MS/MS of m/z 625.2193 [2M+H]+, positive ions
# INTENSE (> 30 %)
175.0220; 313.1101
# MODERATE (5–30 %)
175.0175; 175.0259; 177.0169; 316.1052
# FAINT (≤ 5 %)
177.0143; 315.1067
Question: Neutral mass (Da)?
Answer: 312.1045
Question: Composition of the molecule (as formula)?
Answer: C16H16N4OS
Question: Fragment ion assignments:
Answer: 313.1101 C16H17N4OS+; 175.0220 C10H7OS+
Question: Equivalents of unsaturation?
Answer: 11
Question: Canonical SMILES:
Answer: C(=O)(c1sc2ccccc2c1C)N1CCn2c(C)nnc2C1
Question: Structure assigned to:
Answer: 3-methyl-7-(3-methyl-1-benzothiophene-2-carbonyl)-5H,6H,7H,8H-[1,2,4]triazolo[4,3-a]pyrazine
Question: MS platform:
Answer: Bruker timsTOF Pro 2
Question: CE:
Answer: 60 eV
Question: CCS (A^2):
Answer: 245.5
